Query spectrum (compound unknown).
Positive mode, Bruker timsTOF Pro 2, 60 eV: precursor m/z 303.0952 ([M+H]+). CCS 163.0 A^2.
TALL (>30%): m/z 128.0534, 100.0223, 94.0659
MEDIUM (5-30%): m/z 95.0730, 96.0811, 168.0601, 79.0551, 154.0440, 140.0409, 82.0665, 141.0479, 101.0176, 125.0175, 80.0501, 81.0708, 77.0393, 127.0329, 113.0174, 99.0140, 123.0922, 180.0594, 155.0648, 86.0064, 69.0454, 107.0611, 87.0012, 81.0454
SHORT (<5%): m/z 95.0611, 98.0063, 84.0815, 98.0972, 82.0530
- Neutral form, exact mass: 302.0871
- PRECURSOR_FORMULA: C11H19N4O2S2+
- Note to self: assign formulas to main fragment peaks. 168.0601 C7H10N3S+; 154.0440 C6H8N3S+; 128.0534 C6H10NS+; 100.0223 C4H6NS+; 96.0811 C6H10N+; 95.0730 C6H9N+; 94.0659 C6H8N+; 79.0551 C6H7+
- Formula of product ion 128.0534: C6H10NS+
- Which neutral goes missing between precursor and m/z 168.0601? C4H9NO2S
- what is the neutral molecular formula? C11H18N4O2S2
- Degree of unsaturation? 5
- Which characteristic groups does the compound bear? aniline nitrogen, sulfonamide, piperidine
- SMILES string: NS(=O)(=O)CC1CCCN(c2nc(C3CC3)ns2)C1
